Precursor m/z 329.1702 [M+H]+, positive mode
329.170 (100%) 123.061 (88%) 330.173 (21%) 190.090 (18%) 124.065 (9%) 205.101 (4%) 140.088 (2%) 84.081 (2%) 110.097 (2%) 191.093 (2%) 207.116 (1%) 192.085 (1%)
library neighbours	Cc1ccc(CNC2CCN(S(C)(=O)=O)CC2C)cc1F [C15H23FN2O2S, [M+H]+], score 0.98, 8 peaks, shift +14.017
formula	C16H25FN2O2S
fragments	190.090 C8H16NO2S+, 123.061 C8H8F+
smiles	CCC1CN(S(C)(=O)=O)CCC1NCc1ccc(C)c(F)c1
name	3-ethyl-N-[(3-fluoro-4-methylphenyl)methyl]-1-methanesulfonylpiperidin-4-amine
instrument	Bruker timsTOF Pro 2
collision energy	20 eV
ccs	174.2
